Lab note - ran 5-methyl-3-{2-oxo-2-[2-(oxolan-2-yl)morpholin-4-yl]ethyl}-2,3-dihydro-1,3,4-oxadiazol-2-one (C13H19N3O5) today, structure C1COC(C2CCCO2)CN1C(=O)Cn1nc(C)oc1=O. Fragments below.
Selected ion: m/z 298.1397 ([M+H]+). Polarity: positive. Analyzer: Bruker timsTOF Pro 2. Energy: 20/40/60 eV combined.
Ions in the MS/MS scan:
ions:
- [77.0390, 2.3, "C6H5+"]
- [79.0545, 4.8, "C6H7+"]
- [97.0653, 78.6, "C6H9O+"]
- [98.0621, 22.9, "C5H8NO+"]
- [113.0350, 4.7, "C4H5N2O2+"]
- [125.0352, 10.5, "C5H5N2O2+"]
- [139.0995, 5.3, "C8H13NO+"]
- [140.0824, 10.1, "C6H10N3O+"]
- [140.1075, 6.2, "C8H14NO+"]
- [157.1111, 3.4, "C8H15NO2+"]
- [158.1184, 5.1, "C8H16NO2+"]
- [170.1181, 2.8, "C9H16NO2+"]
- [184.0726, 57.8, "C7H10N3O3+"]
- [185.0567, 2.6, "C7H9N2O4+"]
- [202.0827, 5.5, "C7H12N3O4+"]
- [214.0830, 8.6, "C8H12N3O4+"]
- [226.0833, 4.0, "C9H12N3O4+"]
- [254.1507, 8.9, "C12H20N3O3+"]
- [280.1297, 15.5, "C13H18N3O4+"]
- [298.1404, 100.0, "C13H20N3O5+"]
